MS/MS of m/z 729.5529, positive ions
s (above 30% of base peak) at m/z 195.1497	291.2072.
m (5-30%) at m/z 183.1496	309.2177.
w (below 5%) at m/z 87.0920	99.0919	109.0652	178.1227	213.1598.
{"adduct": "[2M+H]+", "formula": "C21H36N2O3", "precursor_ion": "C42H73N4O6+", "smiles": "C(=O)(C1CCCC1)N1CCC(NCC2C(C(=O)OC(C)(C)C)C2(C)C)C1", "instrument": "Bruker timsTOF Pro 2", "collision_energy": "60 eV", "ccs": "269.9"}
